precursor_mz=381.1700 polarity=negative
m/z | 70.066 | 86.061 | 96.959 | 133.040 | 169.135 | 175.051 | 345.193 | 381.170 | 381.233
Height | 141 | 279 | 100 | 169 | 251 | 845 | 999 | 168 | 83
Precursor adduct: [M+Cl]-. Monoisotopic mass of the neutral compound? 346.2005. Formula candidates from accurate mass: C18H26N4O3 (+0.3 ppm), C13H27ClN8O (+2.8 ppm), C15H27FN4O4 (-3.0 ppm); 17 CHNOPSFCl formulas within 5 ppm. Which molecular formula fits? C18H26N4O3. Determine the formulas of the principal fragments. 345.193 C18H25N4O3-; 175.051 C9H7N2O2-; 86.061 C4H8NO-. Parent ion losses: ClH (hydrogen chloride) to 345.193. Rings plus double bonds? 8. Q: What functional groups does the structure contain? amide, urea, benzene ring. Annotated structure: CC(=O)Nc1cccc(NC(=O)N2CCCN(C(=O)C(C)C)CC2)c1. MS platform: Orbitrap ID-X, MSn scans merged into one pseudo-MS2. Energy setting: NCE 15/20/40/60 merged.
